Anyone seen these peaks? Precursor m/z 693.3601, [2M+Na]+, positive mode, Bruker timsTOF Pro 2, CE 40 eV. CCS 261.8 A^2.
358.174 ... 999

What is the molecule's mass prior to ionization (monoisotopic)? 335.1845. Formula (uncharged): C17H25N3O4. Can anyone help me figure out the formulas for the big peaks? 358.174 C17H25N3NaO4+.
